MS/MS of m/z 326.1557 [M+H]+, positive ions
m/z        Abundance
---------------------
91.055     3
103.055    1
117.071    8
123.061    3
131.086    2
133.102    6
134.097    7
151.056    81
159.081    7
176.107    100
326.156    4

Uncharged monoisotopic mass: 325.1478. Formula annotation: C20H20FNO2. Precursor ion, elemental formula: C20H21FNO2+. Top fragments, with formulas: 176.107 C11H14NO+; 151.056 C9H8FO+; 91.055 C7H7+. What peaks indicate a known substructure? 91.055 = benzyl/tropylium. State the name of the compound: N-[(4S)-8-fluoro-3,4-dihydro-2H-1-benzopyran-4-yl]-2-[(1S,2R)-2-phenylcyclopropyl]acetamide. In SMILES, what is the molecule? O=C(CC1CC1c1ccccc1)NC1CCOc2c(F)cccc21. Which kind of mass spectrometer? Bruker timsTOF Pro 2. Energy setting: 20 eV. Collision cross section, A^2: 179.5.
